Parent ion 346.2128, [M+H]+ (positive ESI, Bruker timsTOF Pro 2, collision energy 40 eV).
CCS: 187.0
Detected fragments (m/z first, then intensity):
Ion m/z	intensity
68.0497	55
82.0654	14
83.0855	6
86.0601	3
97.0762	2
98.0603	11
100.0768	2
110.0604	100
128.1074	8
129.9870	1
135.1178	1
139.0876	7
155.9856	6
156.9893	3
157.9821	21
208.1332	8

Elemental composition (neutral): C19H27N3O3. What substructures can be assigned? amide. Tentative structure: c1(CN(Cc2c(C)noc2C)C(=O)CC2CCCC2)c(C)noc1C.
